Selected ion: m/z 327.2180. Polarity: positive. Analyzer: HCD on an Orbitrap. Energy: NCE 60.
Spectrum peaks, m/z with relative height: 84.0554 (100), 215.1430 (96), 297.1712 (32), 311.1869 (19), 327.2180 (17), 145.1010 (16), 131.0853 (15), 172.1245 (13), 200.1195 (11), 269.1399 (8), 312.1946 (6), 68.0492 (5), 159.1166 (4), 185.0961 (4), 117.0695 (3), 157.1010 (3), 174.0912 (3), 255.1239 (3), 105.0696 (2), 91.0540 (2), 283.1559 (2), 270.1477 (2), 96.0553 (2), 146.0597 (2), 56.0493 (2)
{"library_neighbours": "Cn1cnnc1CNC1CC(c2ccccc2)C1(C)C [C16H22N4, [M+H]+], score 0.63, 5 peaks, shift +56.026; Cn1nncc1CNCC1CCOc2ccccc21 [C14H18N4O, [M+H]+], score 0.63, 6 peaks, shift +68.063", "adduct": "[M+H]+", "formula": "C19H26N4O", "smiles": "Cn1nncc1CNC(=O)c1ccc2c(c1)C(C)(C)CCC2(C)C"}
